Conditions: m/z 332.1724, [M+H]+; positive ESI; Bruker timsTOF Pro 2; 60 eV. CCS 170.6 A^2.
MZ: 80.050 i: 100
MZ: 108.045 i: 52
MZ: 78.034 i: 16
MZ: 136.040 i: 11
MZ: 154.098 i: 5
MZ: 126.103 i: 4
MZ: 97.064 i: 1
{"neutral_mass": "331.1644", "formula": "C16H21N5O3", "fragments": "154.098 C7H12N3O+; 136.040 C7H6NO2+; 126.103 C6H12N3+; 108.045 C6H6NO+; 80.050 C5H6N+; 78.034 C5H4N+", "smiles": "CCCc1n[nH]c(C2CN(C(=O)Cn3ccccc3=O)CCO2)n1"}
